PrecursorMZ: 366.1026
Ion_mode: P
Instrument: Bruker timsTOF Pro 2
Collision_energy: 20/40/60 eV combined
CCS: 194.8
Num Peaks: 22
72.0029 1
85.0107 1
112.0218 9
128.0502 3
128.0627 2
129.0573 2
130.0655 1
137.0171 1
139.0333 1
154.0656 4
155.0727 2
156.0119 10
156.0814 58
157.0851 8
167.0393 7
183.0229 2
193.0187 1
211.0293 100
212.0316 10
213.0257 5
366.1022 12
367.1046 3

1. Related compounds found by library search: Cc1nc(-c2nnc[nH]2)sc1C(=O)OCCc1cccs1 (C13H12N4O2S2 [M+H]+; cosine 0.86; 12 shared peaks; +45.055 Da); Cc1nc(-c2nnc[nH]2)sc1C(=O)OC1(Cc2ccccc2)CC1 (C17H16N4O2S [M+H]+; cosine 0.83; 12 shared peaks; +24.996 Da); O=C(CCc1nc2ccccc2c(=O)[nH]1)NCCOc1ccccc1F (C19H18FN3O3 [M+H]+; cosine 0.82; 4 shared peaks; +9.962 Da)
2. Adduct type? [M+H]+
3. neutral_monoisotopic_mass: 365.0946
4. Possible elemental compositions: C26H11N3 (+0.1 ppm), C18H15N5O2S (+1.9 ppm), C10H22F2N3O5PS (-8.9 ppm); 115 CHNOPSFCl formulas within 10 ppm
5. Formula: C18H15N5O2S
6. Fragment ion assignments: 167.0393 C6H7N4S+; 156.0814 C11H10N+; 154.0656 C11H8N+
7. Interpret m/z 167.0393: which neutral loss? C12H9NO2
8. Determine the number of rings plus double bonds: 14
9. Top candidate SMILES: Cc1nc(-c2nnc[nH]2)sc1C(=O)OC(C)c1cnc2ccccc2c1
